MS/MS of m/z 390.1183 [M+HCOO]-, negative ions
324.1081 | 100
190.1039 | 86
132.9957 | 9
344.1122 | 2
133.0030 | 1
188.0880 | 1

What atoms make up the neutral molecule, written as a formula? C16H21F2NO3S
Output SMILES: CC(C(=O)NCC1(c2c(F)cccc2F)CCCC1)S(C)(=O)=O
MS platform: Bruker timsTOF Pro 2
Energy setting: stepped 20/40/60 eV
Collision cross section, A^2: 181.5
